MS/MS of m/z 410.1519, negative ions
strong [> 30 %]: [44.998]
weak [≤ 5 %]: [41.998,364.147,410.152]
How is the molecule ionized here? [M+HCOO]-
Write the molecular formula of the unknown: C21H20FN3O2
Canonical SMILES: NC(=O)c1cn(CC(=O)N2CCCC2c2ccc(F)cc2)c2ccccc12
MS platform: Orbitrap ID-X
Energy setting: merged NCE 15/20/60
